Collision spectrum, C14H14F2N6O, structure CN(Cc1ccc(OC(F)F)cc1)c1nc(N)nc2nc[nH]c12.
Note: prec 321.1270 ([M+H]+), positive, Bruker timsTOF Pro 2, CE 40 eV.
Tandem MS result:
over 30%	107.050, 157.047
5 to 30%	163.073, 321.129
up to 5%	77.039, 121.051, 134.047, 135.053, 177.089, 253.120, 254.128
CCS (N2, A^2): 172.7
